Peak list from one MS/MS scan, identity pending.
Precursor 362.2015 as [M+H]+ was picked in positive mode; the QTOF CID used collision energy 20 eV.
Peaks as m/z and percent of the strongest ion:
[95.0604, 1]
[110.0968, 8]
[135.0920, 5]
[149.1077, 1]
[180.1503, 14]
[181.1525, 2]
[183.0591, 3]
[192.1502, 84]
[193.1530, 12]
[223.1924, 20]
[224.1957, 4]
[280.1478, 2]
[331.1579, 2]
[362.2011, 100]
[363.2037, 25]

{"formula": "C18H27N5OS", "name": "1-methyl-1-{[(2R,3S)-1-methyl-2-(1-methyl-1H-pyrazol-4-yl)piperidin-3-yl]methyl}-3-[(thiophen-3-yl)methyl]urea", "smiles": "CN(CC1CCCN(C)C1c1cnn(C)c1)C(=O)NCc1ccsc1"}
